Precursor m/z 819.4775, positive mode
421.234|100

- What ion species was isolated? [2M+Na]+
- Neutral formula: C21H30N6O2
- Instrument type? Bruker timsTOF Pro 2
- Which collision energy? 20 eV
- CCS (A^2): 287.6
